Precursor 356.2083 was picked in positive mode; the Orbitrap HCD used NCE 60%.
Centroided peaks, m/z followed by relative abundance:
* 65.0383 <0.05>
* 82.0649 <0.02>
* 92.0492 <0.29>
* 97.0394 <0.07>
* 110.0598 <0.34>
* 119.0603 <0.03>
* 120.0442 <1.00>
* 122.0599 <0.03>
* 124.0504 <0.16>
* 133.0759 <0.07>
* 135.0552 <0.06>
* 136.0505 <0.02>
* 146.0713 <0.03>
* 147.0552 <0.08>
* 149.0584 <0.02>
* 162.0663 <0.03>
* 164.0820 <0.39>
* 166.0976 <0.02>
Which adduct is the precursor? [M+H]+
MONOISOTOPIC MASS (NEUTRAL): 355.2008
Formula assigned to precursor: C19H26N5O2+
Dominant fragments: 164.0820 C8H10N3O+, 120.0442 C7H6NO+, 110.0598 C6H8NO+
Give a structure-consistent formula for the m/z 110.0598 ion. C6H8NO+
Neutral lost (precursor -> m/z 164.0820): C11H16N2O
Give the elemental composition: C19H25N5O2
Calc. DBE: 10
What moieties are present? amide, aniline nitrogen, pyridine, pyrrolidine
What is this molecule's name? N,6-DIMETHYL-N-[1-(3-PROPOXYPYRAZIN-2-YL)PYRROLIDIN-3-YL]PYRIDINE-3-CARBOXAMIDE
Please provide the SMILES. CCCOc1nccnc1N1CCC(N(C)C(=O)c2ccc(C)nc2)C1
